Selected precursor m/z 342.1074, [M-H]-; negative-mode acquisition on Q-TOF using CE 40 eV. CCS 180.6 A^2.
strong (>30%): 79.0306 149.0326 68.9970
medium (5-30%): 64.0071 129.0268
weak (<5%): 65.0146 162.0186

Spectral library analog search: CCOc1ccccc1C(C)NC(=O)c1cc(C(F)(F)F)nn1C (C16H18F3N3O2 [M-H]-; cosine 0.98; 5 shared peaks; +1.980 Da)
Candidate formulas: C10H22N3O8P (+0.7 ppm), C15H16F3N3O3 (+0.9 ppm), C8H22ClN9S2 (+5.4 ppm), C12H17N5O7 (+5.5 ppm), C14H22N3O3PS (+7.9 ppm); 71 CHNOPSFCl formulas within 10 ppm
Assigned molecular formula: C15H16F3N3O3
Identify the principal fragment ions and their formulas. 149.0326 C5H4F3N2-; 129.0268 C5H3F2N2-; 79.0306 C4H3N2-
Tentative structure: COc1ccc(CNC(=O)c2cc(C(F)(F)F)nn2C)c(OC)c1
Identify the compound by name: N-[(2,4-dimethoxyphenyl)methyl]-1-methyl-3-(trifluoromethyl)-1H-pyrazole-5-carboxamide
